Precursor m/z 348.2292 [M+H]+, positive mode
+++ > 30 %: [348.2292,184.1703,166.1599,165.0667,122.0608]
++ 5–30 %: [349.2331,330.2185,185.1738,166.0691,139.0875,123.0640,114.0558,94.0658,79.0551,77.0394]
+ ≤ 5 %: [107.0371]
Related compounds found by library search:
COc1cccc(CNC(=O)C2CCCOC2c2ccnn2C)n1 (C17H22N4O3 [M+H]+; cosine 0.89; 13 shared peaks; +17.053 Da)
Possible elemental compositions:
C12H29N9OS (+1.0 ppm), C18H34ClNO3 (-2.3 ppm), C19H29N3O3 (+3.0 ppm), C17H31F2N3S (+3.6 ppm), C13H30N7O2P (+5.9 ppm); 19 CHNOPSFCl formulas within 10 ppm
Assigned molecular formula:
C19H29N3O3
What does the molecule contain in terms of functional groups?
alcohol; methoxy; urea; pyridine; pyrrolidine
2D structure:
COc1cccc(CNC(=O)N2CCCC2C2CC(C)CCC2O)n1
Which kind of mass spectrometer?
Bruker timsTOF Pro 2
CE:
stepped 20/40/60 eV
CCS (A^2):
183.9
